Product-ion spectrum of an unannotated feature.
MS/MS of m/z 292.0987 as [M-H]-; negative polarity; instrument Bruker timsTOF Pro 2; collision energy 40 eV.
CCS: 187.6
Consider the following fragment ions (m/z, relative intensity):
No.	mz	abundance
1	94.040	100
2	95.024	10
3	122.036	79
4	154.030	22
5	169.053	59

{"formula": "C13H16ClN5O", "smiles": "CN(C)c1ccc(Cl)cc1NC(=O)CCc1nnc[nH]1"}
